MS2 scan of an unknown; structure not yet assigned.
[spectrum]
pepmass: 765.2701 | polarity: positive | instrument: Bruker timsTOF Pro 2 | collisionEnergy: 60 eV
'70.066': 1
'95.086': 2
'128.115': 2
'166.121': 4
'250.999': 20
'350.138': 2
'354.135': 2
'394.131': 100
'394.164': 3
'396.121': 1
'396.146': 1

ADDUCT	[2M+Na]+
FORMULA	C17H25NO6S
SMILES	COc1ccc(S(=O)(=O)NC2C(C)C(OC)C2(C)C)c(CC(=O)O)c1
NAME	2-{5-methoxy-2-[(3-methoxy-2,2,4-trimethylcyclobutyl)sulfamoyl]phenyl}acetic acid
